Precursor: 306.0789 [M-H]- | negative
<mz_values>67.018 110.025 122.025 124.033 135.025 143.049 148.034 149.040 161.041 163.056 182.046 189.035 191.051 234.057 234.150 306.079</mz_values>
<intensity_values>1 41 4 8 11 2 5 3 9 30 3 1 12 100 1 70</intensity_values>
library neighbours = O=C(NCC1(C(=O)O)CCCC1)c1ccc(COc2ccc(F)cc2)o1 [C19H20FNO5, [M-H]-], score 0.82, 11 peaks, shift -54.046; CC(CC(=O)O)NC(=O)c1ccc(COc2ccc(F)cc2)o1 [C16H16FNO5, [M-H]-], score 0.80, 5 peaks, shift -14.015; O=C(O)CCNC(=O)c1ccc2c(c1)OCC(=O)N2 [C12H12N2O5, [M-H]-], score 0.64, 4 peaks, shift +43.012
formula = C15H14FNO5
smiles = c1cc(OCc2ccc(C(=O)NCCC(=O)O)o2)ccc1F
name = 3-({5-[(4-fluorophenoxy)methyl]furan-2-yl}formamido)propanoic acid
instrument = Bruker timsTOF Pro 2
collision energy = 20/40/60 eV combined
ccs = 165.0
